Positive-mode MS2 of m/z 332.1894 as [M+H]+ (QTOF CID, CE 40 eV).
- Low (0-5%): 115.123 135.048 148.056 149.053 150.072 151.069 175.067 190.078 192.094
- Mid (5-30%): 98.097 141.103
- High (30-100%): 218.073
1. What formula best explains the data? C17H22FN5O
2. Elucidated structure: Cc1cc(NC(=O)NC2CCN(C)CC2)nn1-c1cccc(F)c1
